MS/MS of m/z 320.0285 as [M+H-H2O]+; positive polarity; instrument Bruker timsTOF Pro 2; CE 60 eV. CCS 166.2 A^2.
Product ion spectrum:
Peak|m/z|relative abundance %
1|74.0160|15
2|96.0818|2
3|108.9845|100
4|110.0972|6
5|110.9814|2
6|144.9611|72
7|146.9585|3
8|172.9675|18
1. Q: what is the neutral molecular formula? C13H17Cl2NO3S
2. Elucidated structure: CC(C)(O)C1CCCN1S(=O)(=O)c1ccc(Cl)c(Cl)c1
3. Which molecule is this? 2-[1-(3,4-dichlorobenzenesulfonyl)pyrrolidin-2-yl]propan-2-ol
